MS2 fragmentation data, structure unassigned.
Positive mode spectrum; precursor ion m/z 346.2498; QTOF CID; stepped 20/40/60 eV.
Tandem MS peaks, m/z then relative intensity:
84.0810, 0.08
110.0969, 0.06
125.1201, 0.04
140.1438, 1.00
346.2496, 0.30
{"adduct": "[M+H]+", "formula": "C20H31N3O2", "smiles": "C1CCCN(C(C(=O)NCc2cccc(C(=O)N(C)C)c2)C(C)C)C1"}
